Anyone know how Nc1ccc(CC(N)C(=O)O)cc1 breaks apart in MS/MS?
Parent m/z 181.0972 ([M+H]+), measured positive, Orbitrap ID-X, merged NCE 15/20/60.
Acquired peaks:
big peaks, >30%: 164.0706 [C9H10NO2+]; 122.0599; 94.0649 [C6H8N+]
mid-size peaks, 5-30%: 135.0916 [C8H11N2+]; 118.0650 [C8H8N+]; 106.0650 [C7H8N+]; 95.0489; 91.0540 [C7H7+]
